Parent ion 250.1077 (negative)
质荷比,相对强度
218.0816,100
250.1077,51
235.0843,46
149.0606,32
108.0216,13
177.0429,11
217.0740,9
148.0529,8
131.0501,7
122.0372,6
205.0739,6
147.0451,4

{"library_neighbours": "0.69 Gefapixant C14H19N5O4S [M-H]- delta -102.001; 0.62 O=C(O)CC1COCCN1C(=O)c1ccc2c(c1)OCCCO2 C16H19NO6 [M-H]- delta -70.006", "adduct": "[M-H]-", "formula": "C13H17NO4", "precursor_ion": "C13H16NO4-", "fragments": "235.0843 C12H13NO4-, 218.0816 C12H12NO3-, 149.0606 C9H9O2-", "name": "Alibendol", "smiles": "C=CCc1cc(OC)c(O)c(C(=O)NCCO)c1", "instrument": "Orbitrap ID-X, MSn scans merged into one pseudo-MS2", "collision_energy": "stepped or merged NCE 20/30/40/60"}
